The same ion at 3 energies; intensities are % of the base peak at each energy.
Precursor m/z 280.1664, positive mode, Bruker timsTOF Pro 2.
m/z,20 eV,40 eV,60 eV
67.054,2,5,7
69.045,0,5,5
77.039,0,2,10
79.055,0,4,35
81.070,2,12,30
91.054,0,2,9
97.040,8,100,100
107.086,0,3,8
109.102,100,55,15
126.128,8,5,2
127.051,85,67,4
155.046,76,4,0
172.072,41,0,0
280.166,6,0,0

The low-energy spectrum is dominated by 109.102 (C8H13+), the high-energy spectrum by 97.040 (C4H5N2O+).
Ionized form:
[M+H]+
Major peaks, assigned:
172.072 C6H10N3O3+, 155.046 C6H7N2O3+, 127.051 C5H7N2O2+, 109.102 C8H13+, 97.040 C4H5N2O+, 81.070 C6H9+, 79.055 C6H7+, 77.039 C6H5+
Composition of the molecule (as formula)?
C14H21N3O3
In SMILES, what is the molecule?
Cc1noc(COCC(=O)NC2CC23CCCCC3)n1
